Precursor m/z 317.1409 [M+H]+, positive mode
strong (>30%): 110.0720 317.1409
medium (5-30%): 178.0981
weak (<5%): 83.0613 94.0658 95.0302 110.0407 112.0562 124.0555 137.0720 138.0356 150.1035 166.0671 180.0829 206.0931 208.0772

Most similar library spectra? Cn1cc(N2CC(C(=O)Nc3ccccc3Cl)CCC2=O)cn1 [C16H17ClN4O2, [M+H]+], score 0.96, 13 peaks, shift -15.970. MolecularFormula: C16H17FN4O2. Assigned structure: Cn1cc(N2CC(C(=O)Nc3cccc(F)c3)CCC2=O)cn1. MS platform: Bruker timsTOF Pro 2. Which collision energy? 20/40/60 eV combined. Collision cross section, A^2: 179.8.
